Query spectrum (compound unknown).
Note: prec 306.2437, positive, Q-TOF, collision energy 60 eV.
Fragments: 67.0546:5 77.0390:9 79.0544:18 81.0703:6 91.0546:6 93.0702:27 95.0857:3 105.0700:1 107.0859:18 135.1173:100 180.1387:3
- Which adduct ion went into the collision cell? [M+H]+
- Which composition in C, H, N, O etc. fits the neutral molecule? C19H31NO2
- Which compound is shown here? N-{[1-(2-methoxyethyl)cyclobutyl]methyl}adamantane-1-carboxamide
- Structure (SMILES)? C1C2CC3CC1CC(C(=O)NCC1(CCOC)CCC1)(C2)C3
